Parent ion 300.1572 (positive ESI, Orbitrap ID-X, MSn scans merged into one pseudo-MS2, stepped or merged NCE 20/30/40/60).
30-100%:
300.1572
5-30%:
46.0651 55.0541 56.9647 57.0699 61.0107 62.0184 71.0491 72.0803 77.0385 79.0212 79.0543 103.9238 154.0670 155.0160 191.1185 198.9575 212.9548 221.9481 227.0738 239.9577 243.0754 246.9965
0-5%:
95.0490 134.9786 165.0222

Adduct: [M+Na]+
Formula: C16H23NO3
Smiles: CC(C)C(NC(=O)c1ccc(C(C)(C)C)cc1)C(=O)O
